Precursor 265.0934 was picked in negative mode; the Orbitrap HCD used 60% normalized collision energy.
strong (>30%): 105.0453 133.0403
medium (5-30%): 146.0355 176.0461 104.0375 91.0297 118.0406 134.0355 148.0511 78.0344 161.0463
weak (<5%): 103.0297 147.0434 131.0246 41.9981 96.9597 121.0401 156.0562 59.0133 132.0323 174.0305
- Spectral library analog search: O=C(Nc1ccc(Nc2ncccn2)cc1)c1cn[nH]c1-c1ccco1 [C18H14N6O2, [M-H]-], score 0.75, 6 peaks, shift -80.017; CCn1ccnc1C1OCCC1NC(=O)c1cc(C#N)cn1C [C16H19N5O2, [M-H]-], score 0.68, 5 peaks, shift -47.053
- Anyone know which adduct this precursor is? [M-H]-
- Neutral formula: C11H14N4O4
- Are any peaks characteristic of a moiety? 41.9981 = cyanate
- Can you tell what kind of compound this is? Pyrrolopyrimidines
- Name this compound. Forodesine
- Enter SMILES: O=c1nc[nH]c2c(C3NC(CO)C(O)C3O)c[nH]c12
